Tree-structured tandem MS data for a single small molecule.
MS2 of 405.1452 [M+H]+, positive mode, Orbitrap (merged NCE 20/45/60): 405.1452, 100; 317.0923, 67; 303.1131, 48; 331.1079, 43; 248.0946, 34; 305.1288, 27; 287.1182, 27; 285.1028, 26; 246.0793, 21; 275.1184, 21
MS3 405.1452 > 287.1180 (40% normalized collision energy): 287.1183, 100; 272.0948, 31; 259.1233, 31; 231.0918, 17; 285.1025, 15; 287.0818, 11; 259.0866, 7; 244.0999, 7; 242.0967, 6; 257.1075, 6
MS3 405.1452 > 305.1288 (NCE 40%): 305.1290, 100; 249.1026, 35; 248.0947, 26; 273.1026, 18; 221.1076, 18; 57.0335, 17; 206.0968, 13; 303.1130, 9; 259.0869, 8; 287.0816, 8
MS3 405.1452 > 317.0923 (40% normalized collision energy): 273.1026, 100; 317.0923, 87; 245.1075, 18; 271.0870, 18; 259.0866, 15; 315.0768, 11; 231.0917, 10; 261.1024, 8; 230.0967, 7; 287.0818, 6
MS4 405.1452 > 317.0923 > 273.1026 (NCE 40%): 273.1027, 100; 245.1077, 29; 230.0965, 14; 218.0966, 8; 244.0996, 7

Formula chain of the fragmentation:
C23H21N2O5+ -(C4H6O4)-> C19H15N2O+
C23H21N2O5+ -(C4H4O3)-> C19H17N2O2+
C23H21N2O5+ -(C4H8O2)-> C19H13N2O3+ -(CO2)-> C18H13N2O+
Question: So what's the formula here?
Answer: C23H20N2O5
Question: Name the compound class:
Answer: Camptothecins
Question: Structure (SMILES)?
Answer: C1OC(=O)C(CC)(OC(=O)CC)c2cc3n(c(=O)c21)Cc1cc2ccccc2nc1-3
Question: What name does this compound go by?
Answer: Camptothecin-20-O-propionate
